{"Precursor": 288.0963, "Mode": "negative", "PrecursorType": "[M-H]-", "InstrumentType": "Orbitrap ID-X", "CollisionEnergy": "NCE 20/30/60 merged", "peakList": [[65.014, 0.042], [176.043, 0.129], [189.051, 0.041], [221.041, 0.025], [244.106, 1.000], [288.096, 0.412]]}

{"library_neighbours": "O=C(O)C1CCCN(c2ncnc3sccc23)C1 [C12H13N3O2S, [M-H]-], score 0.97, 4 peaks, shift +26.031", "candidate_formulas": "C12H14F3N3O2 (-0.8 ppm), C14H18ClF2NO (-3.2 ppm), C9H15N5O6 (+4.6 ppm); 15 CHNOPSFCl formulas within 5 ppm", "formula": "C12H14F3N3O2", "smiles": "C1CCN(c2cc(C(F)(F)F)nc(C)n2)CC1C(=O)O"}
